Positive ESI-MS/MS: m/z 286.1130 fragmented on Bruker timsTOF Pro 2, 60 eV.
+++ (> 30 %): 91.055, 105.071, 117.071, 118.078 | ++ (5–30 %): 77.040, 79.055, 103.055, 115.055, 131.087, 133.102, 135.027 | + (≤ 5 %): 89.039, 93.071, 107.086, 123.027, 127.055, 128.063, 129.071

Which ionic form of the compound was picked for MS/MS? [M+H]+. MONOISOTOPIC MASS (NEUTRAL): 285.1048. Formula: C14H15N5S. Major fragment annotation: 118.078 C9H10+, 117.071 C9H9+, 115.055 C9H7+, 105.071 C8H9+, 91.055 C7H7+. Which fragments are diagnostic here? 91.055 = benzyl/tropylium, 77.040 = phenyl. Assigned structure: CC(C)c1ccc(CSc2ccc3nnnn3n2)cc1. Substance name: 6-({[4-(propan-2-yl)phenyl]methyl}sulfanyl)-[1,2,3,4]tetrazolo[1,5-b]pyridazine.
